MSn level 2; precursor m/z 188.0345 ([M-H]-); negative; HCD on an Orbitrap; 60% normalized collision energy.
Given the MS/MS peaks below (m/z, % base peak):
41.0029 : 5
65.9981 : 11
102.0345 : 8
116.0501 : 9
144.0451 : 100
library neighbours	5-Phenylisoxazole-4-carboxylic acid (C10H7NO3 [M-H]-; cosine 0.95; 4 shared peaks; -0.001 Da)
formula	C10H7NO3
fragments	144.0451 C9H6NO-, 116.0501 C8H6N-
class	Organoheterocyclic compounds > Quinolines and derivatives > Quinoline carboxylic acids
np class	Alkaloids / Anthranilic acid alkaloids
smiles	O=C(O)c1cc(=O)c2ccccc2[nH]1
name	kynurenic acid
